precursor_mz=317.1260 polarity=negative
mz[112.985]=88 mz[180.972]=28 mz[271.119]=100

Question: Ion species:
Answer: [M+HCOO]-
Question: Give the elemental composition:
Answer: C14H16N4O2
Question: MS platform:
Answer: Orbitrap ID-X
Question: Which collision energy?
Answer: 20% (normalized)
